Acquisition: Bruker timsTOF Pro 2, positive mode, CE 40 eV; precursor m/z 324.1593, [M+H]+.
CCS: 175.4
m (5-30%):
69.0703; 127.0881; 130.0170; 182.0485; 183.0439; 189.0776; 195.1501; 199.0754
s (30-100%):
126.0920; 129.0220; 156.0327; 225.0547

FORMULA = C15H22ClN5O
SMILES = C1CN(C(=O)N(C)C2CCCC2)CCN1c1ncncc1Cl
